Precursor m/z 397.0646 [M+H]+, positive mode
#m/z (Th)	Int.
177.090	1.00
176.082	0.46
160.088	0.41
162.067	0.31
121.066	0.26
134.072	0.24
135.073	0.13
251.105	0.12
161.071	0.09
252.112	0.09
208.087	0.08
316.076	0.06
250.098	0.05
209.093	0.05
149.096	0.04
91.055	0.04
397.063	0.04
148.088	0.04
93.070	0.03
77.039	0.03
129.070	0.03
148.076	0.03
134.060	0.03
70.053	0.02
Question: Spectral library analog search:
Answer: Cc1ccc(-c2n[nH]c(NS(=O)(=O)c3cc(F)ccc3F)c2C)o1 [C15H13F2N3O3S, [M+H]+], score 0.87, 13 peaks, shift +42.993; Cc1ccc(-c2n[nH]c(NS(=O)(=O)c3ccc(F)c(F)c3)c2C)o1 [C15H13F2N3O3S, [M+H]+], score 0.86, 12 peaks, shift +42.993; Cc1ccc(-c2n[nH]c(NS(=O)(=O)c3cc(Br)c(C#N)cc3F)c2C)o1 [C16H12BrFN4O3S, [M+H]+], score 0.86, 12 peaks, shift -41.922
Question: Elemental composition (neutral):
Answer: C15H16N4O5S2
Question: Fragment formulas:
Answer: 316.076 C15H14N3O3S+, 176.082 C9H10N3O+, 162.067 C8H8N3O+, 161.071 C9H9N2O+, 160.088 C9H10N3+, 148.088 C8H10N3+, 134.072 C7H8N3+, 77.039 C6H5+
Question: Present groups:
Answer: sulfonamide; benzene ring; furan; pyrazole
Question: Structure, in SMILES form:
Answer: Cc1ccc(-c2n[nH]c(NS(=O)(=O)c3ccc(S(N)(=O)=O)cc3)c2C)o1
Question: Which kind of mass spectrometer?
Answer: Bruker timsTOF Pro 2
Question: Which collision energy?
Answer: 40 eV
Question: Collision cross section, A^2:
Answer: 197.0
